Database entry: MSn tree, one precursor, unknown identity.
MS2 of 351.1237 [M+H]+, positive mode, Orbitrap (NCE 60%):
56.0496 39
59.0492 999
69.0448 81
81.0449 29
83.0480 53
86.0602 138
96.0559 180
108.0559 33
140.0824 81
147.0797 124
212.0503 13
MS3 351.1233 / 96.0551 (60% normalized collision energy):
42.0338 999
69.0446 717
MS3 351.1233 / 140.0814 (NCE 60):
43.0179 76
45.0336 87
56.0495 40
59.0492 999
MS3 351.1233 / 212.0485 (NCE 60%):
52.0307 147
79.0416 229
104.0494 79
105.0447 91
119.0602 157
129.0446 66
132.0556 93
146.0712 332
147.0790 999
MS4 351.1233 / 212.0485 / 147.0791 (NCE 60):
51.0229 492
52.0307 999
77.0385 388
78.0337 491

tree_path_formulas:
C14H19N6O3S+, minus C10H13N3O3S gives C4H6N3+
C14H19N6O3S+, minus C8H9N3O2S gives C6H10N3O+
C14H19N6O3S+, minus C6H9N3O gives C8H10N3O2S+, minus HO2S gives C8H9N3+
Question: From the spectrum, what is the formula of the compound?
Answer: C14H18N6O3S
Question: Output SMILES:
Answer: COCCn1cc(NS(=O)(=O)c2cnc3c(c2)c(C)nn3C)cn1
